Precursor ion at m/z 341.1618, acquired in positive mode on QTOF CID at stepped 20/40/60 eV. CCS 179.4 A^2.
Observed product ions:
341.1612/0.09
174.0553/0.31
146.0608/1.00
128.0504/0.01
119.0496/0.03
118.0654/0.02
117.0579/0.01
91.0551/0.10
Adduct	[M+H]+
Formula	C18H20N4O3
Smiles	O=C(CN1Cc2ccccc2C1=O)NC1CCCC1Oc1cn[nH]c1
